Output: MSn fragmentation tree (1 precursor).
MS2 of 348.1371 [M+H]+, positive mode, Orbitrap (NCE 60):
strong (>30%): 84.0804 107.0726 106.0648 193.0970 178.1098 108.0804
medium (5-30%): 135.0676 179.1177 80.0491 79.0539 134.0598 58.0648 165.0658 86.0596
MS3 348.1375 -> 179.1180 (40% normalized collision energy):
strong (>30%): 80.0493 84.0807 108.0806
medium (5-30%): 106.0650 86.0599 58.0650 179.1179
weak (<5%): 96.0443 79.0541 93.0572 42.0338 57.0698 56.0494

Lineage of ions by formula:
C17H22N3O3S+ -(C7H7NO2S)-> C10H15N2O+
1. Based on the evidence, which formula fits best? C17H21N3O3S
2. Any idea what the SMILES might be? CCN1CCCn2cc(S(=O)(=O)Nc3cccc(C)c3)cc2C1=O
3. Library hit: 2-ETHYL-N-(3-METHYLPHENYL)-1-OXO-1H,2H,3H,4H,5H-PYRROLO[1,2-A][1,4]DIAZEPINE-8-SULFONAMIDE
